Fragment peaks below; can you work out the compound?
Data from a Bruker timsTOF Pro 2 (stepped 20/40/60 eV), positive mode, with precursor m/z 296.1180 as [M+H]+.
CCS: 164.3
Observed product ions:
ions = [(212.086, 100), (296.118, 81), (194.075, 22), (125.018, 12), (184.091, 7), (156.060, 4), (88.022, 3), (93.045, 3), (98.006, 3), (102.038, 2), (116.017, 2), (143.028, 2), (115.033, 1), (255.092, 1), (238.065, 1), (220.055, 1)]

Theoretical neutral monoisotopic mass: 295.1103. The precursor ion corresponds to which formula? C12H18N5O2S+. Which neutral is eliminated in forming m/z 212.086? C3H4N2O. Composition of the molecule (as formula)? C12H17N5O2S. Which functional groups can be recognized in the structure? alcohol; aniline nitrogen; pyrrolidine. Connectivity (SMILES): Cc1noc(C2CC(O)CN2c2nc(C(C)C)ns2)n1.
